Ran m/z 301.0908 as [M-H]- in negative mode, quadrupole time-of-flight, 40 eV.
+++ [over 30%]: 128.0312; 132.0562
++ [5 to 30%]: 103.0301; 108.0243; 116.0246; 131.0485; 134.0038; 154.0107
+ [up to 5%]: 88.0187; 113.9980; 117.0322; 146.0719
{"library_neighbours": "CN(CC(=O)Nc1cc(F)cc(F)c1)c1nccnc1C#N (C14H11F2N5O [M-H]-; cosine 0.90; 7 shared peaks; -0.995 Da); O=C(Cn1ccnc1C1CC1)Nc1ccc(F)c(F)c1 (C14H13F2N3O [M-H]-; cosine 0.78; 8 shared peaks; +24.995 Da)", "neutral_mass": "302.0979", "formula": "C15H12F2N4O", "fragments": "132.0562 C7H6N3-, 128.0312 C6H4F2N-, 103.0301 C6H3N2-", "name": "2-[(3-cyanopyridin-2-yl)(methyl)amino]-N-(3,5-difluorophenyl)acetamide", "smiles": "CN(CC(=O)Nc1cc(F)cc(F)c1)c1ncccc1C#N"}
